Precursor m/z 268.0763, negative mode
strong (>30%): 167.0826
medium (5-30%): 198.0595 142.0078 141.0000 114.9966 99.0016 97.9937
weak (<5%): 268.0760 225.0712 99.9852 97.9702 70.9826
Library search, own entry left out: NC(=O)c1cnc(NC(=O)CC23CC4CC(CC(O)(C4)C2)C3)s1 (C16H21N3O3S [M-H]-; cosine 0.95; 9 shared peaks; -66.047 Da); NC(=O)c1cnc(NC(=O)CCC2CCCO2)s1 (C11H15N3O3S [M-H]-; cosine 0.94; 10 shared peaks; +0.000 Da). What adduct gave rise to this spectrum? [M-H]-. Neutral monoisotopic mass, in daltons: 269.0834. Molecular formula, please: C11H15N3O3S. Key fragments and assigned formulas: 142.0078 C4H4N3OS-, 99.0016 C3H3N2S-. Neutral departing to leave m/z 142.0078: C7H10O2. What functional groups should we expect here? amide, thiazole. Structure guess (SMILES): CC1CC(C(=O)Nc2ncc(C(N)=O)s2)CCO1. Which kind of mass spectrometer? Bruker timsTOF Pro 2. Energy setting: 40 eV. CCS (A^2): 162.8.
